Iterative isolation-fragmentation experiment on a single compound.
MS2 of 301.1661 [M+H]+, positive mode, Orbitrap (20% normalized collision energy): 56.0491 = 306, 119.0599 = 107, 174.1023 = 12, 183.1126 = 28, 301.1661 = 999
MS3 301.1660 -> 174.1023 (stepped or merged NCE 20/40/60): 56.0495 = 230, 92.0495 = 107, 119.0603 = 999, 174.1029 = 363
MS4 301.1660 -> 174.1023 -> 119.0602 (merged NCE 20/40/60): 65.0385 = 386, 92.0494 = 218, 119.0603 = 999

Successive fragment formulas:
C16H21N4O2+ -(C6H9NO2)-> C10H12N3+ -(C3H5N)-> C7H7N2+
- Give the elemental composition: C16H20N4O2
- Structure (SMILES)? O=C(NC1CCOCC1)N1CC(n2cnc3ccccc32)C1
